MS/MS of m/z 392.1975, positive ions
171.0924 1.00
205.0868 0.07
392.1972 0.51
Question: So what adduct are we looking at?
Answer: [M+H]+
Question: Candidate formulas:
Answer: C23H25N3O3 (+1.6 ppm), C13H26FN9O2S (-3.1 ppm), C13H32ClFN5O3P (-3.3 ppm), C20H27ClFN5 (-9.4 ppm); 81 CHNOPSFCl formulas within 10 ppm
Question: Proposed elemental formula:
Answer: C23H25N3O3
Question: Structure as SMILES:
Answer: Cn1ccnc1C(NC(=O)c1ccc(OCC2CCCO2)cc1)c1ccccc1
Question: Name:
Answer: N-[(1-methyl-1H-imidazol-2-yl)(phenyl)methyl]-4-[(oxolan-2-yl)methoxy]benzamide
Question: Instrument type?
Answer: Bruker timsTOF Pro 2
Question: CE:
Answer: 20 eV
Question: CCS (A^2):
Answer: 205.9
